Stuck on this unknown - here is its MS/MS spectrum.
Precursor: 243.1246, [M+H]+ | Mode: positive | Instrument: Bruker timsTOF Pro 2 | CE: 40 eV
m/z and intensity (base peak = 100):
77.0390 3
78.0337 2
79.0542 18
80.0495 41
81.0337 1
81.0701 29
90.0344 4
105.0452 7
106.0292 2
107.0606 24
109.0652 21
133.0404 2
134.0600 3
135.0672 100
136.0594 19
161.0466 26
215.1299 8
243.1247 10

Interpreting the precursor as [M+H]+ gives M = 243.1246 - 1.0073, i.e. 242.1173 Da.
Neutral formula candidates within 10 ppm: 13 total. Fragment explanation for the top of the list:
C5H16ClFN8 +1.1 ppm, 51%
C13H14N4O +2.3 ppm, 94%
C10H15FN4O2 -2.4 ppm, 82%
The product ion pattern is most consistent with C13H14N4O (mass error +2.3 ppm, RDBE 9).
Annotated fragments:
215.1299 C12H15N4+, loss of carbon monoxide (CO)
161.0466 C7H5N4O+, loss of C6H10
135.0672 C6H7N4+, loss of C7H8O
109.0652 C7H9O+, loss of C6H6N4
90.0344 C6H4N+, loss of C7H11N3O
81.0701 C6H9+, loss of C7H6N4O
80.0495 C5H6N+, loss of C8H9N3O
79.0542 C6H7+, loss of C7H8N4O
Fragmentation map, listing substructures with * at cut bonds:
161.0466 *C(=O)Nc1ccc2[nH]nnc2c1
135.0672 *Nc1ccc2[nH]nnc2c1
109.0652 *C(=O)C1C2CCCC21
81.0701 *C1C2CCCC12
It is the C13H14N4O compound drawn as O=C(Nc1ccc2[nH]nnc2c1)C1C2CCCC21.
